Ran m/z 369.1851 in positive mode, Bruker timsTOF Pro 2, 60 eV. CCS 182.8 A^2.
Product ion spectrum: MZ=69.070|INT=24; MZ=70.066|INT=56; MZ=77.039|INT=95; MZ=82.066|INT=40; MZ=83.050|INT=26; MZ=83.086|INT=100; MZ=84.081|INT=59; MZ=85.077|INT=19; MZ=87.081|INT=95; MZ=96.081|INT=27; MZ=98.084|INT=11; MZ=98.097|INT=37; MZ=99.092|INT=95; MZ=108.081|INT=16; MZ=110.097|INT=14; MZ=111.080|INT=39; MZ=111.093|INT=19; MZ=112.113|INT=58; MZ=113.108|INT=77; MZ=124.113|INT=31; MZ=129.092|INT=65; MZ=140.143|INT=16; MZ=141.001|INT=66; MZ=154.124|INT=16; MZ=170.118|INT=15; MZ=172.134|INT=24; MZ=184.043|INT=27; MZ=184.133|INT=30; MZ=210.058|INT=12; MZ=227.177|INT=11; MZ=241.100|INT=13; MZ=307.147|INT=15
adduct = [M+H]+
formula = C18H28N2O4S
smiles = CC(C)(CCN1CCCN(S(=O)(=O)c2ccccc2)CC1)CC(=O)O
